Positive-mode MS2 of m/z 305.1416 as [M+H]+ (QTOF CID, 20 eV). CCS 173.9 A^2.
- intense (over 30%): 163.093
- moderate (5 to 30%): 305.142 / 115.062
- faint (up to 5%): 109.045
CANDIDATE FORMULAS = C17H21ClN2O (+0.3 ppm), C10H20F4N4S (-0.5 ppm), C15H17FN4O2 (+2.5 ppm), C11H22F2O7 (+3.2 ppm); 33 CHNOPSFCl formulas within 10 ppm
FORMULA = C15H17FN4O2
FRAGMENTS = 163.093 C11H12F+; 115.062 C3H7N4O+; 109.045 C7H6F+
SMILES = O=C(NCc1n[nH]c(=O)[nH]1)C1(c2ccc(F)cc2)CCCC1
